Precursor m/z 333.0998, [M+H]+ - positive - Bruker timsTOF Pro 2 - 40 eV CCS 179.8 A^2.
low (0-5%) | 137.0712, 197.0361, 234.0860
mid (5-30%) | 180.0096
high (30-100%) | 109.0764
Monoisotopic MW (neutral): 332.0919
What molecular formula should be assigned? C13H15F3N4OS
Precursor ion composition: C13H16F3N4OS+
Which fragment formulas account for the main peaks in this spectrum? 180.0096 C6H5F3NS+, 137.0712 C7H9N2O+, 109.0764 C6H9N2+
What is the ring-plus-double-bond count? 7
Which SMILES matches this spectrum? Cc1csc(C(NC(=O)Cc2cnn(C)c2C)C(F)(F)F)n1
Compound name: 2-(1,5-dimethyl-1H-pyrazol-4-yl)-N-[2,2,2-trifluoro-1-(4-methyl-1,3-thiazol-2-yl)ethyl]acetamide
